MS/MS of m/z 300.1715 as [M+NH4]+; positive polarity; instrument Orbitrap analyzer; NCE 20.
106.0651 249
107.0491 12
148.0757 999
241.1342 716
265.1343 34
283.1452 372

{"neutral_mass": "282.1368", "candidate_formulas": "C15H23O3P (-2.9 ppm), C17H18N2O2 (+3.0 ppm), C7H19FN8OS (-3.5 ppm); 11 CHNOPSFCl formulas within 5 ppm", "formula": "C17H18N2O2", "fragments": "283.1452 C17H19N2O2+; 241.1342 C15H17N2O+; 148.0757 C9H10NO+", "rdbe": "10", "smiles": "CC(=O)Nc1ccc(Cc2ccc(NC(C)=O)cc2)cc1", "name": "4',4''-Methylenebis(acetanilide)"}
